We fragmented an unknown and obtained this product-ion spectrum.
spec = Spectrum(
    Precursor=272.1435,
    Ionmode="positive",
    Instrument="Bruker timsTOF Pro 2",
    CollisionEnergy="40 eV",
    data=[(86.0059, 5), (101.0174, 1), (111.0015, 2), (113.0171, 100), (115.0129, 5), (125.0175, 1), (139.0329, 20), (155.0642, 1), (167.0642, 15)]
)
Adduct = [M+H]+
Neutral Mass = 271.1354
Precursor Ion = C12H22N3O2S+
Fragments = 167.0642 C8H11N2S+; 139.0329 C6H7N2S+; 113.0171 C4H5N2S+; 86.0059 C3H4NS+
Formula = C12H21N3O2S
Rdbe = 4
Smiles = COCC(O)CNC1CCN(c2nccs2)CC1
